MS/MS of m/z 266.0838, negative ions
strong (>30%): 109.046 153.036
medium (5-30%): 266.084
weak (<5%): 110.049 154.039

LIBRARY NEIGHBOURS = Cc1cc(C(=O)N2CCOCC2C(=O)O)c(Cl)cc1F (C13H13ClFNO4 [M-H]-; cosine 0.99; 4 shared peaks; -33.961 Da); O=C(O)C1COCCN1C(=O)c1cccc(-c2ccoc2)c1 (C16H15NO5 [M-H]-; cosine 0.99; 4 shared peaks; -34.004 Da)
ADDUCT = [M-H]-
NEUTRAL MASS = 267.0907
FORMULA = C13H14FNO4
FRAGMENTS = 109.046 C7H6F-
GROUPS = carboxylic acid, amide, benzene ring, morpholine, aryl fluoride
SMILES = Cc1cc(C(=O)N2CCOCC2C(=O)O)ccc1F
NAME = 4-(4-fluoro-3-methylbenzoyl)morpholine-3-carboxylic acid
INSTRUMENT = Bruker timsTOF Pro 2
COLLISION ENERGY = stepped 20/40/60 eV
CCS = 161.3
